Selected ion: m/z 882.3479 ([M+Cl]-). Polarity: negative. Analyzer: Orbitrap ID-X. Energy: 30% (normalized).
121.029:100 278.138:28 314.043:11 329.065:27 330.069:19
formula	C46H57NO14
precursor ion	C46H57ClNO14-
name	Taxol C
smiles	C1(C)=C2C(OC(C)=O)C(=O)C3(C)C(O)CC4OCC4(OC(C)=O)C3C(OC(=O)c3ccccc3)C(O)(CC1OC(=O)C(O)C(NC(=O)CCCCC)c1ccccc1)C2(C)C
main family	Taxaceae
